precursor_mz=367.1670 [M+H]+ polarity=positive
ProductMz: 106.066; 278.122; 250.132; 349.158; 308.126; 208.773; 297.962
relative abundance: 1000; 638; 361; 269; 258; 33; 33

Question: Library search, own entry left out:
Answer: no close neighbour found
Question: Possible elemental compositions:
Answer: C11H20F6N6O (-1.5 ppm), C21H22N2O4 (+4.8 ppm), C19H22N6S (-8.0 ppm), C23H23FO3 (-9.3 ppm); 80 CHNOPSFCl formulas within 10 ppm
Question: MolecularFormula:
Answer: C21H22N2O4
Question: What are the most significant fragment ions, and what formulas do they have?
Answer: 349.158 C21H21N2O3+, 278.122 C18H16NO2+, 250.132 C13H18N2O3+, 106.066 C7H8N+
Question: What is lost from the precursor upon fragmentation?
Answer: H2O (water) to 349.158
Question: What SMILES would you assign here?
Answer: CC(=O)NCc1ccc(NC(=O)CC2(C(=O)O)Cc3ccccc3C2)cc1
Question: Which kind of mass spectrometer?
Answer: Bruker timsTOF Pro 2
Question: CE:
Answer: 20 eV
Question: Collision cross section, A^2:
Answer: 195.3
